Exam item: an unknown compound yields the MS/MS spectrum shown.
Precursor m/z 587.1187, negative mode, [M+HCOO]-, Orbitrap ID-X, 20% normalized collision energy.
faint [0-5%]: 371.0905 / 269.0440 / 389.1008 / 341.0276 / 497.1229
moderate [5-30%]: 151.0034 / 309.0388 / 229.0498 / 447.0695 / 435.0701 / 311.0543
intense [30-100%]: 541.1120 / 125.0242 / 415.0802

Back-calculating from [M+HCOO]-, 587.1187 - 44.9982 yields a neutral mass of 542.1205 Da.
Candidate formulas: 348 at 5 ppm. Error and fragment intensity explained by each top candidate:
C25H23ClN4O8 +0.1 ppm, 100%
C22H26N2O12S -0.3 ppm, 100%
C24H23N4O9P +0.4 ppm, 100%
C30H22O10 -1.5 ppm, 100%
Coverage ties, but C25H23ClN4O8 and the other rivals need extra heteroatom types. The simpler C30H22O10 is right (-1.5 ppm; RDBE 20).
Major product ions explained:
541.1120 C30H21O10-, loss of formic acid from the adduct (CH2O2)
447.0695 C24H15O9-, loss of C7H8O3
435.0701 C23H15O9-, loss of C8H8O3
415.0802 C24H15O7-, loss of C7H8O5
311.0543 C17H11O6-, loss of C14H12O6
309.0388 C17H9O6-, loss of C14H14O6
229.0498 C13H9O4-, loss of C18H14O8
151.0034 C7H3O4-, loss of C24H20O8
125.0242 C6H5O3-, loss of C25H18O9
Answer: Chamaejasmine; C30H22O10; O=C1c2c(O)cc(O)cc2OC(c2ccc(O)cc2)C1C1C(=O)c2c(O)cc(O)cc2OC1c1ccc(O)cc1
